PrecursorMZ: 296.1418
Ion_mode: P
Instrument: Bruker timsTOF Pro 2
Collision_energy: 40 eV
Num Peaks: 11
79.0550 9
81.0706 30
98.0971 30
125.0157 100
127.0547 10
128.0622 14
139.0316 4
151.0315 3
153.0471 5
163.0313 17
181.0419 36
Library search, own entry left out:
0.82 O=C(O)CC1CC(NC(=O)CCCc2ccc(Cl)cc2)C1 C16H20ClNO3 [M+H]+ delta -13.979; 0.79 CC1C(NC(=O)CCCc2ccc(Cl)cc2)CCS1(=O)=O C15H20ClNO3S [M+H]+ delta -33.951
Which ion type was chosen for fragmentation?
[M+H]+
Top-ranked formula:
C16H22ClNO2
What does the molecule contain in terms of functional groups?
amide; alcohol; benzene ring; aryl chloride
Best-matching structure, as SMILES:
O=C(CCCc1ccc(Cl)cc1)NCC1CCCC1O
